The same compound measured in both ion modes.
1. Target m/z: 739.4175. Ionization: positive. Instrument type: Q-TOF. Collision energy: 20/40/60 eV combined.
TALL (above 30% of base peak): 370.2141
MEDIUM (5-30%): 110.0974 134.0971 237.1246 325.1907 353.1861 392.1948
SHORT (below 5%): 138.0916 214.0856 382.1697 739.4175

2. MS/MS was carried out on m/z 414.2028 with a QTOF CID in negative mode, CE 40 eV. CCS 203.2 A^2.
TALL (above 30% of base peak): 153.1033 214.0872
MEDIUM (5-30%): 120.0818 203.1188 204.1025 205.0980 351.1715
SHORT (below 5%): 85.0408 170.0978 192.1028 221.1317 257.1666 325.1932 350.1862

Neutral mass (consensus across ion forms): 369.2051 from 739.4175 as [2M+H]+, 369.2046 from 414.2028 as [M+HCOO]-
Empirical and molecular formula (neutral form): C21H27N3O3. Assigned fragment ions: from the [2M+H]+ precursor, 370.2141 C21H28N3O3+; 325.1907 C20H25N2O2+; 237.1246 C12H17N2O3+; 134.0971 C9H12N+; 110.0974 C7H12N+. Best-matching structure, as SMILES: C1(C(N)=O)C2CCCC2CN1C(=O)C1CC(=O)N(c2cccc(C)c2C)C1.
